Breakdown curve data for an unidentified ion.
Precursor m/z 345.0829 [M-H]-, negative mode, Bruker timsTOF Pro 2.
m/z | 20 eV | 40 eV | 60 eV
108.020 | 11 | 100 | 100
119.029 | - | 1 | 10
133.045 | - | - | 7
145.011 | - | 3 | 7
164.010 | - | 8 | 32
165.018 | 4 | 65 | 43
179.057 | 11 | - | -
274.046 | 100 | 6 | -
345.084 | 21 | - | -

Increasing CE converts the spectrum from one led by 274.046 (C13H9FN3OS-) to one led by 108.020 (C4H2N3O-).
1. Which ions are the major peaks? 274.046 C13H9FN3OS-, 179.057 C7H7N4O2-, 165.018 C9H6FS-, 164.010 C9H5FS-, 108.020 C4H2N3O-
2. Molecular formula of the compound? C16H15FN4O2S
3. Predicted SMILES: Cc1c(C(=O)Nc2ccn(CCC(N)=O)n2)sc2cc(F)ccc12
4. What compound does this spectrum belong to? N-[1-(2-carbamoylethyl)-1H-pyrazol-3-yl]-6-fluoro-3-methyl-1-benzothiophene-2-carboxamide
